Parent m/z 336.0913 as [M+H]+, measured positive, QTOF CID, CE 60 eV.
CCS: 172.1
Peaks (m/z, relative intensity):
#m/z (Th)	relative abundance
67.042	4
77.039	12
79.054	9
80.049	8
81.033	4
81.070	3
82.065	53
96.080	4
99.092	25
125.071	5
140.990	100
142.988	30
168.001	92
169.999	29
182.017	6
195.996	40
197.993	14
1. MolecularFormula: C16H15ClFN3O2
2. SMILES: O=C1CC2CCC(CN1)N2C(=O)c1[nH]c2ccc(F)cc2c1Cl
